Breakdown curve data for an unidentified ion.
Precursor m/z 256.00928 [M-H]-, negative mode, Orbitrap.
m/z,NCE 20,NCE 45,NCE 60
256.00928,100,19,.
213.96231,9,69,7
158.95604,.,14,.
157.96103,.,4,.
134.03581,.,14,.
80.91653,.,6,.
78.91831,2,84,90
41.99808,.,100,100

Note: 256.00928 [C9H11BrN3O-] is the top peak at low CE, replaced by 41.99808 [CNO-] once the energy is high.
Q: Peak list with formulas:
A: 213.96231 C6H5BrN3O-, 158.95604 C4H4BrN2-, 134.03581 C6H4N3O-, 78.91831 Br-, 41.99808 CNO-
Q: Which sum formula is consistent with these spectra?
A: C9H12BrN3O
Q: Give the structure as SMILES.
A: Brc1c(C(=O)N2CC(C)C2)n[nH]c1C
